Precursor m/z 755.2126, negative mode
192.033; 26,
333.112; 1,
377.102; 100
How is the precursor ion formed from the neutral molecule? [2M-H]-. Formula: C17H19ClN4O4. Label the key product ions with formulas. 192.033 C9H7ClN3-. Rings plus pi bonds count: 10. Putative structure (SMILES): Cc1nc(C(=O)N(CC(=O)O)C2CCOCC2)nn1-c1ccc(Cl)cc1. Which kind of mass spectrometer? Bruker timsTOF Pro 2. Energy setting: 40 eV. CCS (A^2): 265.2.
